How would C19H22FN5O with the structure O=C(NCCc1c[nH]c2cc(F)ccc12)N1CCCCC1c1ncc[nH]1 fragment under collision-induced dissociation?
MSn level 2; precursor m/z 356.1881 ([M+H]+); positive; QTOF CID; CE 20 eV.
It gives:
strong	152.119
medium	84.082 [C5H10N+]
weak	69.046 [C3H5N2+] / 356.188 [C19H23FN5O+]
CCS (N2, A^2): 178.1
